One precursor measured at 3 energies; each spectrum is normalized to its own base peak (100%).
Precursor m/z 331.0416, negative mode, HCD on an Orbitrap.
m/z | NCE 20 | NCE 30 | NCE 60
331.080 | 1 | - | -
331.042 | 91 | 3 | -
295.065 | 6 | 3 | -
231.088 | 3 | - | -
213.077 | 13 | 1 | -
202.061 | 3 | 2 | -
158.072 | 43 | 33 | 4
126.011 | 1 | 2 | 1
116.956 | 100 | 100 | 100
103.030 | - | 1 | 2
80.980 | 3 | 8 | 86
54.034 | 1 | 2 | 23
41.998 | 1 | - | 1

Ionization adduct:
[M-H]-
Main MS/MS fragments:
213.077 C11H9N4O-; 158.072 C9H8N3-; 116.956 C4H2ClS-; 80.980 C4HS-
What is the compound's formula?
C15H13ClN4OS
Assigned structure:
c1(Cl)ccc(C(=O)NCc2cc(-c3ccncc3)nn2C)s1
